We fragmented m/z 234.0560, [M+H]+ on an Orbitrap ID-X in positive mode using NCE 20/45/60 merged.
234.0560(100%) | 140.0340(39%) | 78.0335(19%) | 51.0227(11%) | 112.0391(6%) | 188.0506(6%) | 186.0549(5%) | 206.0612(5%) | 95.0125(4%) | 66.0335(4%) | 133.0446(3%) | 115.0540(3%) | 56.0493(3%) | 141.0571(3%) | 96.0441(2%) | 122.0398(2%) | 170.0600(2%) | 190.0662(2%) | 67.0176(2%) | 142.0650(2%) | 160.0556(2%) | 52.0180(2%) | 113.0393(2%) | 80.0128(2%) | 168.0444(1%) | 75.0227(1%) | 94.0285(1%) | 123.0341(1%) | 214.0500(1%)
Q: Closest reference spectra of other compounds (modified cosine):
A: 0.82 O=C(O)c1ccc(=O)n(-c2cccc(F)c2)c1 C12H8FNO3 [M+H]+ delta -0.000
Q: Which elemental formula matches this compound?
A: C12H8FNO3
Q: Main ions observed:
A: 188.0506 C11H7FNO+; 186.0549 C11H8NO2+; 140.0340 C6H6NO3+; 112.0391 C5H6NO2+; 78.0335 C5H4N+
Q: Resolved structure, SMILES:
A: c1cccc(F)c1Oc1ccc(C(=O)O)cn1
